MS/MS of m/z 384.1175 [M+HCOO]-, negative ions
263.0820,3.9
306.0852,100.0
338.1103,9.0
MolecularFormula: C16H16F3N3O2. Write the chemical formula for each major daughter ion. 338.1103 C16H15F3N3O2-; 306.0852 C15H11F3N3O-. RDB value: 9. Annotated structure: FC(F)(F)c1ccc2c(N3CC(OC)CC3C(N)=O)ccnc2c1. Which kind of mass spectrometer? Bruker timsTOF Pro 2. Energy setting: 20 eV. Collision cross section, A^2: 185.1.
